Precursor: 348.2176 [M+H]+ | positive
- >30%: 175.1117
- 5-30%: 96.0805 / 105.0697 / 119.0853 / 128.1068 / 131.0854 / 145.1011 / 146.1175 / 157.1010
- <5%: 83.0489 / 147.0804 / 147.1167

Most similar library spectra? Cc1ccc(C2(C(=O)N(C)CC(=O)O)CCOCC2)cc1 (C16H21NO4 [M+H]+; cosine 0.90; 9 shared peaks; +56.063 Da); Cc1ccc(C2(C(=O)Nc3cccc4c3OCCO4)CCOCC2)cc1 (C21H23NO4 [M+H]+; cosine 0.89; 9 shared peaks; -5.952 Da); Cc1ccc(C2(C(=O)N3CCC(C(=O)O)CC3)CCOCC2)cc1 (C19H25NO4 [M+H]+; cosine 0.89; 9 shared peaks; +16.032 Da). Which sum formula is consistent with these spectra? C20H29NO4. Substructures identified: amide, alcohol, methoxy, benzene ring, piperidine. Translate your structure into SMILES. COCC1(O)CCN(C(=O)C2(c3ccc(C)cc3)CCOCC2)CC1. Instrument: Orbitrap ID-X. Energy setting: NCE 30.
